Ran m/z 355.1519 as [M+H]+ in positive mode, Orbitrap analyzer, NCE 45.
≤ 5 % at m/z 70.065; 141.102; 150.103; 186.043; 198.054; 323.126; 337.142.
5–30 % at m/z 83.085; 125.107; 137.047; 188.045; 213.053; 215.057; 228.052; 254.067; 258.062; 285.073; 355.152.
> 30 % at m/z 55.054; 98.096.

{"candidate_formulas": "C19H21F3O3 (+1.0 ppm), C25H22S (+1.1 ppm), C17H18N6O3 (+1.7 ppm), C13H23FN2O8 (+2.2 ppm), C11H19N10O2P (+4.6 ppm); 37 CHNOPSFCl formulas within 5 ppm", "formula": "C17H18N6O3", "fragments": "254.067 C12H8N5O2+; 228.052 C10H6N5O2+; 98.096 C6H12N+; 83.085 C6H11+; 55.054 C4H7+", "groups": "aniline nitrogen, benzene ring, piperidine", "smiles": "CC1CCCN(c2nc3nonc3nc2Nc2ccc3c(c2)OCO3)C1"}
